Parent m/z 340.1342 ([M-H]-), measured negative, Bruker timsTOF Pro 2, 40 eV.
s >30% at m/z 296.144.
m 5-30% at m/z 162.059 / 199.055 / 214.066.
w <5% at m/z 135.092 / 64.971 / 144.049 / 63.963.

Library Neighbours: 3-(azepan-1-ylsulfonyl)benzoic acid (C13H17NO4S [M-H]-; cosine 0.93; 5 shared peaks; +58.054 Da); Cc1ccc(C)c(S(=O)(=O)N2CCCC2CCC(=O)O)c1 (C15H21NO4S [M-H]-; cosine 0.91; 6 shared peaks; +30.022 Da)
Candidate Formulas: C15H23N3O4S (+1.6 ppm), C14H28ClNO4S (-3.8 ppm), C13H22F3N3O2S (+8.8 ppm); 52 CHNOPSFCl formulas within 10 ppm
Formula: C15H23N3O4S
Fragments: 296.144 C14H22N3O2S-; 199.055 C8H11N2O2S-; 162.059 C6H12NO2S-
Rdbe: 6
Smiles: Cn1nc2c(c1S(=O)(=O)N1CCCCC1CC(=O)O)CCCC2
